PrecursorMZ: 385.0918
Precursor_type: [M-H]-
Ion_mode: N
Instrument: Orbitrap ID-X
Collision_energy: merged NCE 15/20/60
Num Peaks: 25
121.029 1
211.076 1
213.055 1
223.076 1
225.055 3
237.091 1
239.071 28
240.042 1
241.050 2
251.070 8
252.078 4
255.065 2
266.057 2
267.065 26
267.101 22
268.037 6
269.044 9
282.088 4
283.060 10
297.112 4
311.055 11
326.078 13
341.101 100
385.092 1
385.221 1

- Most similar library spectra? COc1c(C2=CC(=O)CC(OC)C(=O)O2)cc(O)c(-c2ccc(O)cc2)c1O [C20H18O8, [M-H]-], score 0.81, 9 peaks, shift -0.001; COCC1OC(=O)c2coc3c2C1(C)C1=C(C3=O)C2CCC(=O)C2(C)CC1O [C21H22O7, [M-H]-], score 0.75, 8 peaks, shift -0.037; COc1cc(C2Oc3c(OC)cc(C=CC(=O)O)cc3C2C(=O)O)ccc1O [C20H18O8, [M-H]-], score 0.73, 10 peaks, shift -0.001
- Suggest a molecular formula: C20H18O8
- Which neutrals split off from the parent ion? CO2 (carbon dioxide) to 341.101
- Structural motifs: carboxylic acid; lactone; phenol; methoxy; benzene ring
- Compound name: Terphenolide
- Report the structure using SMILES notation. O1C(=O)C=C(c2c(OC)cc(-c3ccc(O)cc3)c(OC)c2O)C1CC(=O)O
